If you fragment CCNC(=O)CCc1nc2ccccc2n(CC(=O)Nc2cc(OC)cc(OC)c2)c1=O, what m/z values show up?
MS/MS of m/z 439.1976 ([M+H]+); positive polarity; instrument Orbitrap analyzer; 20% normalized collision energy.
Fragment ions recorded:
strong (>30%): 286.119
medium (5-30%): 241.061 394.140
weak (<5%): 215.081 258.124 213.066
